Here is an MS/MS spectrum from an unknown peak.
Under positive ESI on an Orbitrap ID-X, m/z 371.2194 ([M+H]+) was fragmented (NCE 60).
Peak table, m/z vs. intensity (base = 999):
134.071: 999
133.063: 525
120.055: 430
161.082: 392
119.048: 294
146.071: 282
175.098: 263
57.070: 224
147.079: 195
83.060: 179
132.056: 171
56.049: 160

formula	C19H26N6O2
groups	aniline nitrogen, carbamate, pyridine, piperazine
smiles	CC(C)(C)OC(=O)N1CCN(c2cccc(-n3cc(C4CC4)nn3)n2)CC1
